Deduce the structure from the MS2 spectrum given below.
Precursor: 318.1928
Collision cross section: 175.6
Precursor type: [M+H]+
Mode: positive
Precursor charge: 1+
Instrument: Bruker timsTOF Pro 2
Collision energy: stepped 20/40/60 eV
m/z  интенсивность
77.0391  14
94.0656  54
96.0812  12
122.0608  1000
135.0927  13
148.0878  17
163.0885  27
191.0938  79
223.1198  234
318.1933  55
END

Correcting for [M+H]+, the parent compound comes out at 318.1928 - 1.0073 = 317.1855 Da.
Taking C16H23N5O2 from the 15 candidates at 10 ppm (+1.1 ppm error, RDBE 8).
Candidate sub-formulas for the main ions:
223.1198 C10H15N4O2+, loss of C6H9N
191.0938 C9H11N4O+, loss of C7H13NO
122.0608 C7H8NO+, loss of C9H16N4O
94.0656 C6H8N+, loss of C10H16N4O2
Suggested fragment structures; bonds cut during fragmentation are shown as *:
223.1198 *C(=O)N1CCCCC1c1nc(COC)n[nH]1
191.0938 *Cc1n[nH]c(C2CCCCN2C(*)=O)n1
122.0608 *C(=O)c1ccc(C)n1C
94.0656 *c1ccc(C)n1C
Assigned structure COCc1n[nH]c(C2CCCCN2C(=O)c2ccc(C)n2C)n1; molecular formula C16H23N5O2.
FYI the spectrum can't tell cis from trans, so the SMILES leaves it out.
